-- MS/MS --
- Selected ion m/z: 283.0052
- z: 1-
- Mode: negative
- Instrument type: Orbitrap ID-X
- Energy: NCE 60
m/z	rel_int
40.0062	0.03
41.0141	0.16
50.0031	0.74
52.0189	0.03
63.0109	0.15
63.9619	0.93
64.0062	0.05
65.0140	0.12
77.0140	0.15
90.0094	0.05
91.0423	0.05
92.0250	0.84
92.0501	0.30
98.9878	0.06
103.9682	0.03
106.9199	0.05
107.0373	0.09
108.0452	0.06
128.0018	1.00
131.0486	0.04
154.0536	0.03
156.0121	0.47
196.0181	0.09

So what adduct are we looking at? [M-H]-
What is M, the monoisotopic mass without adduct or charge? 284.0135
Determine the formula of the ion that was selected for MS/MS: C10H8ClN4O2S-
Determine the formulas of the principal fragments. 128.0018 C4H3ClN3-; 92.0250 C4H2N3-; 63.9619 O2S-
The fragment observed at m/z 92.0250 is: C4H2N3-
Assign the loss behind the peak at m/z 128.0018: C6H5NO2S
What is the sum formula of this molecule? C10H9ClN4O2S
Degree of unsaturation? 8
So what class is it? Benzene and substituted derivatives / Benzenesulfonamides
Substructure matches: aniline nitrogen; sulfonamide; benzene ring; aryl chloride
Structure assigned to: Sulfachloropyridazine
Identify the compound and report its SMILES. Nc1ccc(S(=O)(=O)Nc2ccc(Cl)nn2)cc1
